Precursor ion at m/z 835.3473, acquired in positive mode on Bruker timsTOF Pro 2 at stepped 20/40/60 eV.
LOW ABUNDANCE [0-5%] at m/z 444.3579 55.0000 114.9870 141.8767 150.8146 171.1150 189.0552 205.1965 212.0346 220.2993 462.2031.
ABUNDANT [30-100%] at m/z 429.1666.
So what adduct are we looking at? [2M+Na]+. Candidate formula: C20H27ClN4O3. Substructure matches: urea; benzene ring; piperidine; imidazole; aryl chloride. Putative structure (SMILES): Cn1c(CNC(=O)N2CCC(OCC3CCOC3)CC2)nc2cccc(Cl)c21. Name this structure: N-[(7-chloro-1-methyl-1H-1,3-benzodiazol-2-yl)methyl]-4-[(oxolan-3-yl)methoxy]piperidine-1-carboxamide.
